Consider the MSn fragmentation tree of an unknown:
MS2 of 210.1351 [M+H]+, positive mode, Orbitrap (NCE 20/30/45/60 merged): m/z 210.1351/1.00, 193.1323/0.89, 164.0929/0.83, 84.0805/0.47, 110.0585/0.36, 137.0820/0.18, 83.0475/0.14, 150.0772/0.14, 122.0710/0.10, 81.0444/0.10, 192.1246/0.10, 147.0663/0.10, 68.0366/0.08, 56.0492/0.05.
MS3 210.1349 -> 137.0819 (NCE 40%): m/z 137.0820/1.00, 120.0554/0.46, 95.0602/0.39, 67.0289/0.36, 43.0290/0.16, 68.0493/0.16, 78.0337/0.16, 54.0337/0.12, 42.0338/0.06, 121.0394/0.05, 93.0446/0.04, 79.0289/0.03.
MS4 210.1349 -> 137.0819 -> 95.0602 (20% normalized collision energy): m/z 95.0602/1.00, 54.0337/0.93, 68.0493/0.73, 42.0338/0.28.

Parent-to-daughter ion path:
C9H16N5O+ -(C3H7NO)-> C6H9N4+ -(CH2N2)-> C5H7N2+
Give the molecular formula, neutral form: C9H15N5O
Q: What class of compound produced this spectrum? Organic nitrogen compounds > Organonitrogen compounds > Amines
SMILES: N=c1nc(N2CCCCC2)cc(N)n1O
Structure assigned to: minoxidil
